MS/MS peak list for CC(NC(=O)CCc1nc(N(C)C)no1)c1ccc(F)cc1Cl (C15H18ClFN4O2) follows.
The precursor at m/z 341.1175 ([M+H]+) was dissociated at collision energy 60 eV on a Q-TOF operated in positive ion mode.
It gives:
intense (above 30% of base peak): 101.039, 102.047, 121.046 [C8H6F+], 137.016, 157.023 [C8H7ClF+] | moderate (5-30%): 75.024, 95.029 [C6H4F+], 129.045 | faint (below 5%): 74.016, 91.055, 96.037 [C6H5F+], 100.040
Ion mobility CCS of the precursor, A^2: 178.6
